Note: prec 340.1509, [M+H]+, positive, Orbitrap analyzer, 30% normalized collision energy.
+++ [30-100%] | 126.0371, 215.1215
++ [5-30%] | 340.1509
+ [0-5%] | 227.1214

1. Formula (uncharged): C16H25N3OS2
2. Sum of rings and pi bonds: 6
3. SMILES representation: Cc1nc(C)c(CN2CCCC(C(=O)N3CCSCC3)C2)s1
